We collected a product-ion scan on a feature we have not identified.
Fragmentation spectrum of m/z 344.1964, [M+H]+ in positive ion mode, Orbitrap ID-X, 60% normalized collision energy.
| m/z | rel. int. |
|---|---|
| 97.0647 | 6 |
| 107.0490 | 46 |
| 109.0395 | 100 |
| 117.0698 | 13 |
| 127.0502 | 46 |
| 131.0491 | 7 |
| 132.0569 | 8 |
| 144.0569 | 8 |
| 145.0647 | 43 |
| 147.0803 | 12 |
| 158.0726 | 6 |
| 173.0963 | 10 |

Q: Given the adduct [M+H]+, what is the neutral mass? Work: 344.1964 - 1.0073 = 343.1891 Da.
Got 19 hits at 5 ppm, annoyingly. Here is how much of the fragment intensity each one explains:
C19H25N3O3 -1.4 ppm, 100%
C13H26N7O2P +1.6 ppm, 100%
C12H22FN9O2 +3.1 ppm, 100%
C12H25N9OS -3.4 ppm, 85%
C16H26FN3O4 -4.7 ppm, 80%
Candidate C19H25N3O3 preferred (-1.4 ppm, RDBE 9); candidates such as C13H26N7O2P achieve the same coverage only with more heteroatom kinds.
Major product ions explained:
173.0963 C12H13O+, loss of C7H13N3O2
147.0803 C10H11O+, loss of C9H15N3O2
145.0647 C10H9O+, loss of C9H17N3O2
144.0569 C10H8O+, loss of C9H18N3O2
132.0569 C9H8O+, loss of C10H18N3O2
131.0491 C9H7O+, loss of C10H19N3O2
117.0698 C9H9+, loss of C10H17N3O3
109.0395 C5H5N2O+, loss of C14H21NO2
107.0490 C7H7O+, loss of C12H19N3O2
Give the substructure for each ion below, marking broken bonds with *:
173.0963 *CC1(c2ccc(*)cc2)CCOCC1
109.0395 *C(=O)c1ccn(C)n1
107.0490 *COc1ccc(*)cc1
Our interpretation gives N-{[4-(4-ethoxyphenyl)oxan-4-yl]methyl}-1-methyl-1H-pyrazole-3-carboxamide (C19H25N3O3): CCOc1ccc(C2(CNC(=O)c3ccn(C)n3)CCOCC2)cc1
